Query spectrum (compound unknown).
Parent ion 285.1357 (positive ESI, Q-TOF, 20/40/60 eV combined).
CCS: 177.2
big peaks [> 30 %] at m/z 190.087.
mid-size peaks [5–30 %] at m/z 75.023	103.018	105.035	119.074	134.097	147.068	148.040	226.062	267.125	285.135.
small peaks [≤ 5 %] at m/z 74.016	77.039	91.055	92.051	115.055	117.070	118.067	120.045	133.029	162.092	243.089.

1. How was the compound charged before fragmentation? [M+H]+
2. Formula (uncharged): C15H16N4O2
3. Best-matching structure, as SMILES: CC(C)NC(=O)c1ccc(C(=O)Nc2cnccn2)cc1
